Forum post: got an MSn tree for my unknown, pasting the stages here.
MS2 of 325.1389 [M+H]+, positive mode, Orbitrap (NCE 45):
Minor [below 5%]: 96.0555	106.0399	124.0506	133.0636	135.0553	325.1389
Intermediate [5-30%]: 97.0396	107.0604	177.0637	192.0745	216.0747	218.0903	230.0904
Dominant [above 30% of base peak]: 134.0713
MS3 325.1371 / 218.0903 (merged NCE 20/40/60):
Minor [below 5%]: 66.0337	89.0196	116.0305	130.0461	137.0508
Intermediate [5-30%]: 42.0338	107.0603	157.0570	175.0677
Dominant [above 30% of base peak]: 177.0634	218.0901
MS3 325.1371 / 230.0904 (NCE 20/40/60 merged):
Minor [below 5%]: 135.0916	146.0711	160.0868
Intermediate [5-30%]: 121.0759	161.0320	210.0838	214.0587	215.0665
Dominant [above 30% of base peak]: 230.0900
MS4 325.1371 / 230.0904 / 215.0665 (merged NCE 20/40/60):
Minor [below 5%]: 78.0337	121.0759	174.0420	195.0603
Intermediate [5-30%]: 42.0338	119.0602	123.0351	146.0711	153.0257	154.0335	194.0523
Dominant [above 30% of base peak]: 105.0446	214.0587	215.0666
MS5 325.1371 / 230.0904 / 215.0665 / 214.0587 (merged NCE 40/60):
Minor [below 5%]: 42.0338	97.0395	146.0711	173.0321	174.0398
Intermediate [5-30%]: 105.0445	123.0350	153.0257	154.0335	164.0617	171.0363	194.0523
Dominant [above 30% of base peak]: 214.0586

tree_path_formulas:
C14H16F3N6+, minus C5H5N3 gives C9H11F3N3+
C14H16F3N6+, minus C4H5N3 gives C10H11F3N3+, minus CH3 gives C9H8F3N3+, minus H gives C9H7F3N3+
{"formula": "C14H15F3N6", "smiles": "CN(c1cc(C(F)(F)F)nc(C)n1)C1CN(c2cnccn2)C1", "name": "N,2-dimethyl-N-[1-(pyrazin-2-yl)azetidin-3-yl]-6-(trifluoromethyl)pyrimidin-4-amine"}
